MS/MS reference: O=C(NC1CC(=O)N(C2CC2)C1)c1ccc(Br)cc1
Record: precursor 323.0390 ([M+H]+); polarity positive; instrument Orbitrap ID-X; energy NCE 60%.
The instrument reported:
195.975 3 C8H7BrN+
182.944 7 C7H4BrO+
168.964 10
124.075 41 C7H10NO+
96.080 100 C6H10N+
96.044 4 C5H6NO+
82.028 2 C4H4NO+
79.054 4 C6H7+
69.069 8
68.049 26 C4H6N+
56.049 58 C3H6N+
